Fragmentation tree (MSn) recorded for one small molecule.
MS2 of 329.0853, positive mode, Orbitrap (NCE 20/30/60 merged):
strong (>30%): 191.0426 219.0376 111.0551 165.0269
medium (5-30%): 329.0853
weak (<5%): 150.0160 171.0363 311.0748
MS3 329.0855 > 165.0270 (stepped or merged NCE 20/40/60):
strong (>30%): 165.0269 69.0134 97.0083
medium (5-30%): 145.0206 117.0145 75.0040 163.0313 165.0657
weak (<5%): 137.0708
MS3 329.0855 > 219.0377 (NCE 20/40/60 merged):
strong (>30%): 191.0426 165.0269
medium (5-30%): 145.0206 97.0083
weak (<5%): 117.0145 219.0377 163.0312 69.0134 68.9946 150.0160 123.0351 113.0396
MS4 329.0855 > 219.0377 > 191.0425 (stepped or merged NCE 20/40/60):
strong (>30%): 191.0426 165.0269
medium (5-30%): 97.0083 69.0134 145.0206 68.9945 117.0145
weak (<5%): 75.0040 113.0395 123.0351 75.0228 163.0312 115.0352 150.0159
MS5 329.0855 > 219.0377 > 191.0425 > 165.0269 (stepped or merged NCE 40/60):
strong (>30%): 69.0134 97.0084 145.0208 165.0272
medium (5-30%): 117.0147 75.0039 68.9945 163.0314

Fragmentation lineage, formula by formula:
C13H12F3N4O3+ -(C8H8N2O2)-> C5H4F3N2O+
C13H12F3N4O3+ -(C5H6N2O)-> C8H6F3N2O2+ -(CO)-> C7H6F3N2O+ -(C2H2)-> C5H4F3N2O+
1. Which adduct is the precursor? [M+H]+
2. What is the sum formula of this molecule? C13H11F3N4O3
3. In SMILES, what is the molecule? CC(C(=O)Nc1ncccc1O)n1nc(C(F)(F)F)ccc1=O
